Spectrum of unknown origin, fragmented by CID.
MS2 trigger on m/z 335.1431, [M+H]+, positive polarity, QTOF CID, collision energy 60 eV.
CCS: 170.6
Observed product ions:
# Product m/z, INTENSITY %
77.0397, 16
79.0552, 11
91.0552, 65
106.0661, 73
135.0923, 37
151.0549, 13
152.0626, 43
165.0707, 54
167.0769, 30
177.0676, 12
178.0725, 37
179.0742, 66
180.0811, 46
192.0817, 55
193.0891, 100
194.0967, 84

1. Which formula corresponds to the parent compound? C17H22N2O3S
2. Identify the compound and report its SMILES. C(OC)c1ccccc1S(=O)(=O)Nc1ccccc1CN(C)C
